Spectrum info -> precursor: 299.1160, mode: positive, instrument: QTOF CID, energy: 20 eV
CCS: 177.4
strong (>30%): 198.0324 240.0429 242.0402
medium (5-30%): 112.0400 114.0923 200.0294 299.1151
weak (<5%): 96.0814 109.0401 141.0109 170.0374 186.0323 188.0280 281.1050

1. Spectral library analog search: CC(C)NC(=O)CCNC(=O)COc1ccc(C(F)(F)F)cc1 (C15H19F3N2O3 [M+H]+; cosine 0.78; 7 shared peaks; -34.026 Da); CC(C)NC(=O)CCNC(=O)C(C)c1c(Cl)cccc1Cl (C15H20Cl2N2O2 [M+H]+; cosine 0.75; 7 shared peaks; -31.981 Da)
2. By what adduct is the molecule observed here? [M+H]+
3. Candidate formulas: C11H22O7S (+0.3 ppm), C14H19ClN2O3 (+1.0 ppm), C13H11FN8 (-1.2 ppm), C7H19ClN8OS (-1.3 ppm); 37 CHNOPSFCl formulas within 10 ppm
4. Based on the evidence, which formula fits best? C14H19ClN2O3
5. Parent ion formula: C14H20ClN2O3+
6. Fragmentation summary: 281.1050 C14H18ClN2O2+; 240.0429 C11H11ClNO3+; 198.0324 C9H9ClNO2+; 186.0323 C8H9ClNO2+; 114.0923 C6H12NO+; 112.0400 C5H6NO2+; 109.0401 C5H5N2O+
7. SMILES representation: C(CC)NC(=O)CCNC(=O)COc1ccc(Cl)cc1
